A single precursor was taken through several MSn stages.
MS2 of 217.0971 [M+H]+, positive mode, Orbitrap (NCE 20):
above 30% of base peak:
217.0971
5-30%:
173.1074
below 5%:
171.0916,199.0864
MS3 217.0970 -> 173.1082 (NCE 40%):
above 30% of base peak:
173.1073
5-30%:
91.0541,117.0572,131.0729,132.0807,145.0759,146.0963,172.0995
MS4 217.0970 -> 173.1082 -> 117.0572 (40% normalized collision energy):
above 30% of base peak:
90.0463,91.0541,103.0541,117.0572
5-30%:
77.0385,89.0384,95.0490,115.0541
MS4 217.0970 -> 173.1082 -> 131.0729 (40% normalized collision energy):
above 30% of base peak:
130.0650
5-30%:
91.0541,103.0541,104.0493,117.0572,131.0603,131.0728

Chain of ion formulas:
C12H13N2O2+ -(CO2)-> C11H13N2+ -(C2H4N)-> C9H9N+
Best-fit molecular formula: C12H12N2O2
Structure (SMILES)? Cc1ccc(-n2ncc(C(=O)O)c2C)cc1
